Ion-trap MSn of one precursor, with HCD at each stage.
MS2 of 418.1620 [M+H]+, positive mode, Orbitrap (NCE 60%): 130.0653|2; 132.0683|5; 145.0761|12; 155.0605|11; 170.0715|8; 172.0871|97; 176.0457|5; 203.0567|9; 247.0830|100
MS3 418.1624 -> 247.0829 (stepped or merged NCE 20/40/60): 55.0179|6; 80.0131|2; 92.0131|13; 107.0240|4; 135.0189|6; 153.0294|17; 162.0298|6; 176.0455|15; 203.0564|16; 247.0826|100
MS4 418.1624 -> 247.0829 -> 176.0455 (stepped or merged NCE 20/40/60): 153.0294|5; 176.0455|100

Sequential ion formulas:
C21H20N7O3+ -(C10H9N3)-> C11H11N4O3+ -(C3H5NO)-> C8H6N3O2+
Question: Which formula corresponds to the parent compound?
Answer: C21H19N7O3
Question: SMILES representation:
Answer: Nc1ccc(-c2cccc(C(=O)Nc3cnc4nc(N5CCOCC5)oc4c3)n2)cn1
